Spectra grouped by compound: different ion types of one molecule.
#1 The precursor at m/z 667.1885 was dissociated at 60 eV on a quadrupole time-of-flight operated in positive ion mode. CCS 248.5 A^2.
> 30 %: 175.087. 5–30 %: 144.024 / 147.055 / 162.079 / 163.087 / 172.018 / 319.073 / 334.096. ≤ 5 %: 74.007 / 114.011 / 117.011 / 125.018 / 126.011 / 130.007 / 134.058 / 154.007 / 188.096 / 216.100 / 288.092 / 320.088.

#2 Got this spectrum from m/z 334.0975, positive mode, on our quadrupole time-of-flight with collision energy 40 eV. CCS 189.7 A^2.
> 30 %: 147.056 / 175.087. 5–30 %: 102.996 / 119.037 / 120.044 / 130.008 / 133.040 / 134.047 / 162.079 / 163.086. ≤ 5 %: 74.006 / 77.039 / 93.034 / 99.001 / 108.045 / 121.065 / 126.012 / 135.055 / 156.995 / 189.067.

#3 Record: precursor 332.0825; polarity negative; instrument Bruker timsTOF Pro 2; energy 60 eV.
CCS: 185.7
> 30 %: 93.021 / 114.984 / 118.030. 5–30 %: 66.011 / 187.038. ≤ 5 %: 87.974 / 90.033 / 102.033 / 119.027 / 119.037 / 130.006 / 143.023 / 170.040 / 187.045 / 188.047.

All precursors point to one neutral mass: 333.0906 from 667.1885 as [2M+H]+; 333.0902 from 334.0975 as [M+H]+; 333.0898 from 332.0825 as [M-H]-.
FORMULA	C14H15N5O3S
FRAGMENTS	from the [2M+H]+ precursor, 288.092 C13H14N5OS+; 175.087 C10H11N2O+; 163.087 C9H11N2O+; 147.055 C8H7N2O+
SMILES	CCOc1ccc(-c2noc(Cn3cnnc3S(C)=O)n2)cc1
NAME	3-(4-ethoxyphenyl)-5-[(3-methanesulfinyl-4H-1,2,4-triazol-4-yl)methyl]-1,2,4-oxadiazole
